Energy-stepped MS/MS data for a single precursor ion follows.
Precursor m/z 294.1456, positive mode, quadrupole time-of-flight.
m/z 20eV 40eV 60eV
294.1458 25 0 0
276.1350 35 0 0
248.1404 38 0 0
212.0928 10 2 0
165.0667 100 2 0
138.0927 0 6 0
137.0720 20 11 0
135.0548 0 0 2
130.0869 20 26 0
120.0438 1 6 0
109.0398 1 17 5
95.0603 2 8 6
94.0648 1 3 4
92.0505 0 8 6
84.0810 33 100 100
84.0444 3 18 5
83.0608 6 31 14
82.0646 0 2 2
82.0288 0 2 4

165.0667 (C8H9N2O2+) rules the low-energy spectrum, and 84.0810 (C5H10N+) rules the high-energy one.
- So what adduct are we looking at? [M+H]+
- Fragmentation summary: 276.1350 C14H18N3O3+, 248.1404 C13H18N3O2+, 165.0667 C8H9N2O2+, 137.0720 C7H9N2O+, 130.0869 C6H12NO2+, 109.0398 C5H5N2O+, 84.0810 C5H10N+, 84.0444 C4H6NO+
- What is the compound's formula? C14H19N3O4
- SMILES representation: O=C(O)C1CCCCN1C(=O)CCc1nc(C2CC2)no1
- Which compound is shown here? (2R)-1-[3-(3-cyclopropyl-1,2,4-oxadiazol-5-yl)propanoyl]piperidine-2-carboxylic acid
